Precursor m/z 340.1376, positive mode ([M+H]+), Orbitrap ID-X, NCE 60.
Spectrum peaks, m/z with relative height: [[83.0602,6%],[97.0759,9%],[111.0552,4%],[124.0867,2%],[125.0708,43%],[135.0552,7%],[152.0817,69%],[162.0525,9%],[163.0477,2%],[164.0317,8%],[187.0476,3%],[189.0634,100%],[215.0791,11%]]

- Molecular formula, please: C15H16F3N5O
- Substructures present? aniline nitrogen, pyridine, piperazine, trifluoromethyl
- Give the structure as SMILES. C1CN(c2nccn(C)c2=O)CCN1c1ccc(C(F)(F)F)cn1
- Identity: 1-methyl-3-{4-[5-(trifluoromethyl)pyridin-2-yl]piperazin-1-yl}-1,2-dihydropyrazin-2-one
